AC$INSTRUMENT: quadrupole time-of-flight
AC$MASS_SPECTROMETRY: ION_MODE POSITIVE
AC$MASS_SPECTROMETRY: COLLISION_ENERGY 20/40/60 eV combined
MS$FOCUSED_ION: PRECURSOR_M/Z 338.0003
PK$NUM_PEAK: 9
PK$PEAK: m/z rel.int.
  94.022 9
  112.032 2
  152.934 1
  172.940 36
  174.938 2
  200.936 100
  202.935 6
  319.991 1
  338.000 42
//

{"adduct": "[M+H]+", "formula": "C12H11BrF3NO2", "smiles": "O=C(c1cc(F)ccc1Br)N1CCC(O)(C(F)F)C1"}
